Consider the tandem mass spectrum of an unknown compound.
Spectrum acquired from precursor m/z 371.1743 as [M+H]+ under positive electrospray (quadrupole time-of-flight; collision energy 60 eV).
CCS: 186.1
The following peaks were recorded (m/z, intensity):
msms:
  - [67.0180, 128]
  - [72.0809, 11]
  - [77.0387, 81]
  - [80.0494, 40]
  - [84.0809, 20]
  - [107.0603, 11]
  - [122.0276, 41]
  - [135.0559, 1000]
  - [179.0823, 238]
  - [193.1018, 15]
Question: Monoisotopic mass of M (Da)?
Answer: 370.1675
Question: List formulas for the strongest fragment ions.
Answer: 179.0823 C9H11N2O2+, 135.0559 C7H7N2O+, 122.0276 C3H8NO2S+, 80.0494 C5H6N+, 67.0180 C4H3O+
Question: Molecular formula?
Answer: C16H26N4O4S
Question: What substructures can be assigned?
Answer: amide; sulfonamide; piperazine; pyrazole
Question: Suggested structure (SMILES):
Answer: C1(C)OC(C)Cc2c(C(=O)N3CCN(S(C)(=O)=O)C(C)(C)C3)n[nH]c21
